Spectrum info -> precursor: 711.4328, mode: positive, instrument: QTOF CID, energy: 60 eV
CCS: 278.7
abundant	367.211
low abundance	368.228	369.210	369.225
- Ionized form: [2M+Na]+
- Proposed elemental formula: C19H28N4O2
- Elemental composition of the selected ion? C38H56N8NaO4+
